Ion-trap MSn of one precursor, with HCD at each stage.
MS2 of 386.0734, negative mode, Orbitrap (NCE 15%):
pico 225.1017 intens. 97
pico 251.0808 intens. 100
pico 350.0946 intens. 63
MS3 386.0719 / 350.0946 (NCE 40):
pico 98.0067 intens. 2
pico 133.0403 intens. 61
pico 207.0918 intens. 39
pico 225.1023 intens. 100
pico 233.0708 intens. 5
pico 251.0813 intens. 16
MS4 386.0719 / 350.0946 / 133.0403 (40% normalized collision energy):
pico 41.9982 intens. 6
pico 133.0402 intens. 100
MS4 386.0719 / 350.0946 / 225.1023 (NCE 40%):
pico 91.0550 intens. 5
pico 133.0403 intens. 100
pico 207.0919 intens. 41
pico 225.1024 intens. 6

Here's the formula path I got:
C19H17ClN3O2S-, minus ClH gives C19H16N3O2S-, minus C12H11NOS gives C7H5N2O-
C19H17ClN3O2S-, minus ClH gives C19H16N3O2S-, minus C5H3NOS gives C14H13N2O-
How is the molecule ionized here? [M+Cl]-. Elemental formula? C19H17N3O2S. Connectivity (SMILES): Cc1ccccc1C(=O)Nc1ccccc1NC(=O)Nc1cccs1.
